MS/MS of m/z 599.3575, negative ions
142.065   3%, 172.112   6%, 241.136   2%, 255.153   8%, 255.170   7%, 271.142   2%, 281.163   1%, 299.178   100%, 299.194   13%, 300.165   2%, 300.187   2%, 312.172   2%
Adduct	[2M-H]-
Formula	C18H24N2O2
Smiles	CC(O)C1(NC(=O)c2cc3cc(C(C)(C)C)ccc3[nH]2)CC1
Instrument	Bruker timsTOF Pro 2
Collision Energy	20/40/60 eV combined
Ccs	253.8
